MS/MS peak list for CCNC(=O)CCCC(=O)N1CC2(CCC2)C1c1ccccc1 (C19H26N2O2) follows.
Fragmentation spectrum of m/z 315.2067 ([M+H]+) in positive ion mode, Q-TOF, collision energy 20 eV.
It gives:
114.0553 52 C5H8NO2+
114.0918 109 C6H12NO+
129.0702 78 C10H9+
142.0868 999 C7H12NO2+
157.1017 276 C12H13+
270.1495 145 C17H20NO2+
315.2072 65 C19H27N2O2+
Collision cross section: 179.1
